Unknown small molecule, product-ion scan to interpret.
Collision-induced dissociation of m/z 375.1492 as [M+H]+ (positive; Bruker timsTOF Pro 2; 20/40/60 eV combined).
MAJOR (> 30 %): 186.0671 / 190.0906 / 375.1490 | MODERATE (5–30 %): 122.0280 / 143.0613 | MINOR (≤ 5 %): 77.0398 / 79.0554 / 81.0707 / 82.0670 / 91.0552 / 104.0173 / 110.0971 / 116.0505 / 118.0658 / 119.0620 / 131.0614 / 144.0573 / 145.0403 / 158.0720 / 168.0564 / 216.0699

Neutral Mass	374.1413
Precursor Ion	C18H23N4O3S+
Formula	C18H22N4O3S
Smiles	c1cccc(-n2ccc(NC(=O)N3CCC4(CCC4)S(=O)(=O)CC3)n2)c1
